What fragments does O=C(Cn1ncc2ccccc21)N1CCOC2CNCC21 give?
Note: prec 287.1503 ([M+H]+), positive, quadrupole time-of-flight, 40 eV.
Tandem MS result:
# >30%
131.0610
# 5-30%
103.0552 / 112.0758 / 104.0501 / 98.0607 / 77.0405 / 129.1034
# <5%
141.1024
